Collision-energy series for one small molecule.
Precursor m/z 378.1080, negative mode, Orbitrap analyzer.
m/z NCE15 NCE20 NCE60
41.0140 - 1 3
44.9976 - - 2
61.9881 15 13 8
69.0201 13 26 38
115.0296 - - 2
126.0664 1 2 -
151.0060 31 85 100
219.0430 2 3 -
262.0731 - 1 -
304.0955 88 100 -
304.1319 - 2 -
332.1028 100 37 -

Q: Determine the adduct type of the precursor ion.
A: [M+HCOO]-
Q: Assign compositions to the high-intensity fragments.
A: 332.1028 C14H15ClN7O-; 69.0201 CHN4-
Q: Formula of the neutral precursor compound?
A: C14H16ClN7O
Q: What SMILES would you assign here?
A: O=C(CCCn1cnnn1)NCCn1cnc2cc(Cl)ccc21
